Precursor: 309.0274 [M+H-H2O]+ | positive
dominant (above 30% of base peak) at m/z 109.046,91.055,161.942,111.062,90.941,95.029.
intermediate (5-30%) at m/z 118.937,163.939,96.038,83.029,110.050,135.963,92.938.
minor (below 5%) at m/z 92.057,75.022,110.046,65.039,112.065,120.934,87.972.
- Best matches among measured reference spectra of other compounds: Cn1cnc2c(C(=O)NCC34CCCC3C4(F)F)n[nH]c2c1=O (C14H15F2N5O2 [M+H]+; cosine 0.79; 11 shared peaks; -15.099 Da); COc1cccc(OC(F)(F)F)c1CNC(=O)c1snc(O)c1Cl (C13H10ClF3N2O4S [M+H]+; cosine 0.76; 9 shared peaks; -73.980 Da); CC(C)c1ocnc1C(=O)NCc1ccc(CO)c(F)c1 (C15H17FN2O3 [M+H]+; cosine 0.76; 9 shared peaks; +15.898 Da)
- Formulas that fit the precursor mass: C12H11N2O7P (+0.9 ppm), C11H13ClF2N2O3S (+1.0 ppm), C14H6F4N2O3 (-2.4 ppm); 116 CHNOPSFCl formulas within 10 ppm
- State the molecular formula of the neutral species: C11H13ClF2N2O3S
- Putative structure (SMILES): O=C(NCC1(O)CCC(F)(F)CC1)c1snc(O)c1Cl
- Instrument: Bruker timsTOF Pro 2
- Energy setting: 60 eV
- Collision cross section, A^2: 162.9
